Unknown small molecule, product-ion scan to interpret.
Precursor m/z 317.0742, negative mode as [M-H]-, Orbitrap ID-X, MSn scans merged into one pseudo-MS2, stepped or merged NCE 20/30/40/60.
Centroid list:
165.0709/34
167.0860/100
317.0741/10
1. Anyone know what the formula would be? C19H14N2OS
2. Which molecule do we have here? N-(3-cyanothiophen-2-yl)-2,2-diphenylacetamide
3. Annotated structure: N#Cc1ccsc1NC(=O)C(c1ccccc1)c1ccccc1
